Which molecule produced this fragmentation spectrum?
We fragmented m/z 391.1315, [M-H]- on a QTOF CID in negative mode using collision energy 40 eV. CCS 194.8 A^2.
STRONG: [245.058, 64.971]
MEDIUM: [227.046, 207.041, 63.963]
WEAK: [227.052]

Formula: C17H23F3N2O3S
Smiles: c1cc2c(cc1CCS(=O)(=O)NC1CCN(CC(F)(F)F)CC1)CCO2
